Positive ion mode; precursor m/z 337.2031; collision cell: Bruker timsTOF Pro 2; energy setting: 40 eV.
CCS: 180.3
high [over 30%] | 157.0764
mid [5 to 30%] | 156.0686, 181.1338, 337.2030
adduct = [M+H]+
formula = C20H24N4O
name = N-{[(2S,3R)-2-(1,3,5-trimethyl-1H-pyrazol-4-yl)oxolan-3-yl]methyl}quinolin-4-amine
smiles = Cc1nn(C)c(C)c1C1OCCC1CNc1ccnc2ccccc12
